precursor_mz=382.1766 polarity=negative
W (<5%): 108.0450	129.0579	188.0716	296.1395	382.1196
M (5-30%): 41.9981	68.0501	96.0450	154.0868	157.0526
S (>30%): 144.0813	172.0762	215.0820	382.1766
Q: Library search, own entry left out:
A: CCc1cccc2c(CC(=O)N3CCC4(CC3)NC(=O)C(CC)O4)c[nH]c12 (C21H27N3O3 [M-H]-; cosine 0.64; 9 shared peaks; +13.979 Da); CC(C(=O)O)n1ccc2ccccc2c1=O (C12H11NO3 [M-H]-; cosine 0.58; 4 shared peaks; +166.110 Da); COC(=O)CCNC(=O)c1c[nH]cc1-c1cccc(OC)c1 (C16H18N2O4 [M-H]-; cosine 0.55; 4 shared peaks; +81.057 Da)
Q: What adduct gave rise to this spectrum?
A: [M+HCOO]-
Q: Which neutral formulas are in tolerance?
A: C17H27ClF3N (0.0 ppm), C10H21F2N9O2 (-0.7 ppm), C20H23N3O2 (-1.9 ppm), C14H28ClN3O4 (+4.6 ppm); 15 CHNOPSFCl formulas within 5 ppm
Q: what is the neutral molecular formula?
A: C20H23N3O2
Q: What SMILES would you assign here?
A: CN(CCCc1cc(-c2ccccc2)no1)C(=O)C1(C#N)CCCC1
Q: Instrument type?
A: Orbitrap ID-X
Q: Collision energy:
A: NCE 20/45/60 merged
